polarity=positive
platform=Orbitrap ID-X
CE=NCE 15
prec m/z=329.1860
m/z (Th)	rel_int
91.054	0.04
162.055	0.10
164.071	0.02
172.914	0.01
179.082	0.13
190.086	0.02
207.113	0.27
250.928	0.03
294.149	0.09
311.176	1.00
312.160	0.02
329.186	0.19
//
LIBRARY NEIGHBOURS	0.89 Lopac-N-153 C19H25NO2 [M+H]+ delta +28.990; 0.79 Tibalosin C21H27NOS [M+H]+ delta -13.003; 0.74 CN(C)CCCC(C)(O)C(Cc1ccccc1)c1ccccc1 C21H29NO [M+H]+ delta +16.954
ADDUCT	[M+H]+
CANDIDATE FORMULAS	C19H24N2O3 (+0.1 ppm), C17H26F2N2S (+0.8 ppm), C15H28F3O2P (+2.5 ppm); 19 CHNOPSFCl formulas within 5 ppm
FORMULA	C19H24N2O3
CLASS	Benzenoids > Benzene and substituted derivatives > Benzoic acids and derivatives
SMILES	CC(CCc1ccccc1)NCC(O)c1ccc(O)c(C(N)=O)c1
NAME	labetalol
